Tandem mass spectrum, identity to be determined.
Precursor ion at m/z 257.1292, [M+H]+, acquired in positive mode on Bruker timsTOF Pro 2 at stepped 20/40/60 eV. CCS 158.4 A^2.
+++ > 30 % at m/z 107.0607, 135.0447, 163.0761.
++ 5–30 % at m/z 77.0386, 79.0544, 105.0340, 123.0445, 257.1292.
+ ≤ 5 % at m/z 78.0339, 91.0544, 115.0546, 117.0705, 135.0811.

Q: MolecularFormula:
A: C15H16N2O2
Q: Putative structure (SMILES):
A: c1ccc(NCc2ccc3c(c2)OCCCO3)nc1
Q: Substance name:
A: N-[(3,4-dihydro-2H-1,5-benzodioxepin-7-yl)methyl]pyridin-2-amine
